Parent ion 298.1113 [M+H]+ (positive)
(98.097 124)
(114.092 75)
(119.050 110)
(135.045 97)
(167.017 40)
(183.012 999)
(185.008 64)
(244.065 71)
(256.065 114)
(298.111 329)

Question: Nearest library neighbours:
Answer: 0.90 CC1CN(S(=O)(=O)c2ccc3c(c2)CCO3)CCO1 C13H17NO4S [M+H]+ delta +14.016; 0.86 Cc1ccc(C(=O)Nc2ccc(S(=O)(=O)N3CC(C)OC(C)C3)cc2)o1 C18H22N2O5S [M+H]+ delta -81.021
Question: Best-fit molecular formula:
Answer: C14H19NO4S
Question: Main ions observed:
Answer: 256.065 C11H14NO4S+, 244.065 C10H14NO4S+, 183.012 C8H7O3S+, 167.017 C8H7O2S+, 119.050 C8H7O+, 114.092 C6H12NO+, 98.097 C6H12N+
Question: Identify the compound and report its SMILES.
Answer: CCC1CN(S(=O)(=O)c2ccc3c(c2)CCO3)CCO1
Question: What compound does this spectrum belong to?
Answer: 4-(2,3-dihydro-1-benzofuran-5-sulfonyl)-2-ethylmorpholine
Question: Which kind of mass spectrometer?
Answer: Bruker timsTOF Pro 2
Question: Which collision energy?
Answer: 20 eV
Question: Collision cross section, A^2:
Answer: 164.7
